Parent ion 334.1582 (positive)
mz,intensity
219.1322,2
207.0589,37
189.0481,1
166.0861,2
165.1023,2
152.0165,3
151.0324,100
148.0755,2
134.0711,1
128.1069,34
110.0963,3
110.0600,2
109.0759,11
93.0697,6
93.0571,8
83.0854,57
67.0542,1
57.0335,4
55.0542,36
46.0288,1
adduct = [M+H]+
candidate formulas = C17H23N3O2S (-0.5 ppm), C17H20F5N (-2.0 ppm), C12H18F3N7O (-4.7 ppm); 24 CHNOPSFCl formulas within 5 ppm
formula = C17H23N3O2S
smiles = CCC(=O)Nc1cccc(NC(=S)NC(=O)C2CCCCC2)c1
instrument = Orbitrap ID-X
collision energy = NCE 60%
